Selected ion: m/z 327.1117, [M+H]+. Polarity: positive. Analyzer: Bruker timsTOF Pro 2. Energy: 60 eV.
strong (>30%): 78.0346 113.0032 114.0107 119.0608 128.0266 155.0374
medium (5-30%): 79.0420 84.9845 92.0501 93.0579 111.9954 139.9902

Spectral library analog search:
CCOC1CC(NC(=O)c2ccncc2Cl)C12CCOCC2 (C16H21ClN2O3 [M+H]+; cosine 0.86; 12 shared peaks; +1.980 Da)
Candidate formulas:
C13H24ClO5P (-1.7 ppm), C13H15F5N2O2 (-2.9 ppm), C15H19ClN2O4 (+3.3 ppm), C13H15FN4O5 (+5.4 ppm), C13H23FO4S2 (+6.9 ppm); 66 CHNOPSFCl formulas within 10 ppm
What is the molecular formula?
C15H19ClN2O4
SMILES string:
CCOC1CC(NC(=O)c2ccncc2Cl)(C(=O)O)C1(C)C
Proposed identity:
1-(3-chloropyridine-4-amido)-3-ethoxy-2,2-dimethylcyclobutane-1-carboxylic acid
